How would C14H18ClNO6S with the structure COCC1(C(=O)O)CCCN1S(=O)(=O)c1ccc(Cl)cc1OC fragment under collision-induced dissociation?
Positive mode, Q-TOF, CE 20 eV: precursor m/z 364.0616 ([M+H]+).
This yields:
>30%: m/z 318.057 114.092
5-30%: m/z 112.076 204.973 188.978 128.070
<5%: m/z 332.040
CCS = 169.3
